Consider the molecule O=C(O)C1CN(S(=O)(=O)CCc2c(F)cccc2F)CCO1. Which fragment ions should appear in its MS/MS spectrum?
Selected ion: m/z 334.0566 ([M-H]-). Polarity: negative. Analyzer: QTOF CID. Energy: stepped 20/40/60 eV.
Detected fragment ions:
- Tall (>30%): 130.051 / 334.056 / 150.023
- Medium (5-30%): 75.985 / 105.996
- Short (<5%): 156.033 / 202.997
Ion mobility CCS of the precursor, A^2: 182.3
